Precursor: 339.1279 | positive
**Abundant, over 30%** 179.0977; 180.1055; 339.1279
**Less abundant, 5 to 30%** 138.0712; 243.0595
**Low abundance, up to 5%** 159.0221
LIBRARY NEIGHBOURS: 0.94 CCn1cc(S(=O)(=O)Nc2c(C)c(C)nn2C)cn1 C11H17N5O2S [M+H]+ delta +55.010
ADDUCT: [M+H]+
FORMULA: C15H19FN4O2S
SMILES: Cc1nn(C)cc1S(=O)(=O)N1CCN(c2ccccc2F)CC1
INSTRUMENT: Orbitrap ID-X
COLLISION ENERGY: NCE 20%
